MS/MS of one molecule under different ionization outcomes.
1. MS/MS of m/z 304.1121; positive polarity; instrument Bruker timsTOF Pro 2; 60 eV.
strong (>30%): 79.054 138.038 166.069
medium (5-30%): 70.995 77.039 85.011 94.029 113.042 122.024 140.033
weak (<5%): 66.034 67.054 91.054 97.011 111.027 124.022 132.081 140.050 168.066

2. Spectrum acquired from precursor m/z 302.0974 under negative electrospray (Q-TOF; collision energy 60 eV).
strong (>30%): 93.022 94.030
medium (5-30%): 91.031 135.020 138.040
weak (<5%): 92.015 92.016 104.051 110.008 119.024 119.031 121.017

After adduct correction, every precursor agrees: 303.1048 from 304.1121 as [M+H]+; 303.1047 from 302.0974 as [M-H]-.
What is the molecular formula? C15H17N3O2S
MS2 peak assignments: from the [M-H]- precursor, 138.040 C7H8NS-; 135.020 C6H3N2O2-; 94.030 C5H4NO-; 93.022 C5H3NO-; 91.031 C5H3N2-
Assigned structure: CC(NC(=O)c1ccc(O)nc1)c1nc2c(s1)CCCC2
